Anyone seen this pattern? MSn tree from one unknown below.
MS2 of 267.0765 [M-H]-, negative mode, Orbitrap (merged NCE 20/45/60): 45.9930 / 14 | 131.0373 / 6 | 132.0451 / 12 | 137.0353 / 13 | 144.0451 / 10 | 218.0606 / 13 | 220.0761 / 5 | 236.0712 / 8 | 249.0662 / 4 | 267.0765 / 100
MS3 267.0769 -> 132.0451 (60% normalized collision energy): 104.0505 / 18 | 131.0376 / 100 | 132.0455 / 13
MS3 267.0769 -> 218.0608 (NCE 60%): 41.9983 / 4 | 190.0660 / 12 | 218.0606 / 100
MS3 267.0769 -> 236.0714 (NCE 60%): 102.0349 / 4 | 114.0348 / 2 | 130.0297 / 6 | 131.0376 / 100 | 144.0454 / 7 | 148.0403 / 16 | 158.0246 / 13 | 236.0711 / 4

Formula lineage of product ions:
C15H11N2O3- -(C7H5NO2)-> C8H6NO-
C15H11N2O3- -(H3NO2)-> C15H8NO-
C15H11N2O3- -(HNO)-> C15H10NO2-
{"formula": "C15H12N2O3", "smiles": "O=C(C=CNc1cccc([N+](=O)[O-])c1)c1ccccc1"}
